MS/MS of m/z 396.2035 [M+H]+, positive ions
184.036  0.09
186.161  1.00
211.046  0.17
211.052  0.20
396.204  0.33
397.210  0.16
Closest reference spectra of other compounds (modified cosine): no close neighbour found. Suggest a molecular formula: C21H25N5O3. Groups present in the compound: amide, tertiary amine, benzene ring, piperazine, furan, pyrazole. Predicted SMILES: CC(C)NC(=O)CN1CCN(C(=O)c2c[nH]nc2-c2cc3ccccc3o2)CC1. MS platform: Bruker timsTOF Pro 2. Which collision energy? 20 eV. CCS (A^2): 201.7.
